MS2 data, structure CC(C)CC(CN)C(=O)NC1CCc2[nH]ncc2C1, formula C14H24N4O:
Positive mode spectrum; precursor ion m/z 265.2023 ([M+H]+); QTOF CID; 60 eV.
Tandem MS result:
| m/z | rel. int. | ion |
|---|---|---|
| 77.0385 | 19 | C6H5+ |
| 81.0452 | 10 | C4H5N2+ |
| 81.0583 | 4 | C5H7N+ |
| 92.0503 | 3 | C6H6N+ |
| 93.0448 | 3 | C5H5N2+ |
| 93.0599 | 2 |  |
| 94.0656 | 62 | C6H8N+ |
| 104.0495 | 5 | C7H6N+ |
| 106.0521 | 7 | C6H6N2+ |
| 119.0623 | 2 | C7H7N2+ |
| 121.0765 | 100 | C7H9N2+ |
